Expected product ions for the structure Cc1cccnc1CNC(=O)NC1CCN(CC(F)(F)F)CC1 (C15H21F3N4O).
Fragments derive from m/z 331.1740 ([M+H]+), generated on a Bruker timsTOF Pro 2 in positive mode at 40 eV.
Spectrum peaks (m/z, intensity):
166.085: 6.8 C7H11F3N+ / 149.072: 41.8 C8H9N2O+ / 123.092: 17.5 / 106.066: 100.0 / 79.055: 3.9 / 77.039: 2.9
